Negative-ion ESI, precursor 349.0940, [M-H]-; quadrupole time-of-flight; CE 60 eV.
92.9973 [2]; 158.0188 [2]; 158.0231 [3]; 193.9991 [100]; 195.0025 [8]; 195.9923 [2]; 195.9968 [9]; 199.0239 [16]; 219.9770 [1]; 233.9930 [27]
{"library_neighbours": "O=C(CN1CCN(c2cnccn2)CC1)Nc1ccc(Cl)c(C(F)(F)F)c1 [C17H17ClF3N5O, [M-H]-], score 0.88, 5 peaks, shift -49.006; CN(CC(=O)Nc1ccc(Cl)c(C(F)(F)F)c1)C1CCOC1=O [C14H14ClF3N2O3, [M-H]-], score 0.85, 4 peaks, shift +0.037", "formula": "C15H18ClF3N2O2", "smiles": "C1C(C)OC(C)CN1CC(=O)Nc1ccc(Cl)c(C(F)(F)F)c1", "name": "N-[4-chloro-3-(trifluoromethyl)phenyl]-2-(2,6-dimethylmorpholin-4-yl)acetamide"}
